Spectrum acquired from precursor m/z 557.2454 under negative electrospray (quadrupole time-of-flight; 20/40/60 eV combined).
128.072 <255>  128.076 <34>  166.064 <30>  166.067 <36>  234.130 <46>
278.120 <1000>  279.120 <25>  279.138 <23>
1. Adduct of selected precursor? [2M-H]-
2. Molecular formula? C15H18FNO3
3. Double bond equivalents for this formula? 7
4. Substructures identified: carboxylic acid, amide, benzene ring, aryl fluoride
5. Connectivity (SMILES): O=C(CCc1ccc(F)cc1)NC1CCC(C(=O)O)C1
